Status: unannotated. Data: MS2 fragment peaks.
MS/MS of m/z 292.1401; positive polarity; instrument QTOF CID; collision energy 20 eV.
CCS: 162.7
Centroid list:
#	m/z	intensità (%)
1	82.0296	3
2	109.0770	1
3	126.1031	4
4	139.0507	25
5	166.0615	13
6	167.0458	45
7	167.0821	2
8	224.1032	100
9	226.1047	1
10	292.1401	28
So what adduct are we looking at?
[M+H]+
Deduce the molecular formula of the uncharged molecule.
C13H17N5O3
Any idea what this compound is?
2-(3-methyl-2,4-dioxo-1,2,3,4-tetrahydropyrimidin-1-yl)-N-[1-(1H-pyrazol-1-yl)propan-2-yl]acetamide
Molecular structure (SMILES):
CC(Cn1cccn1)NC(=O)Cn1ccc(=O)n(C)c1=O
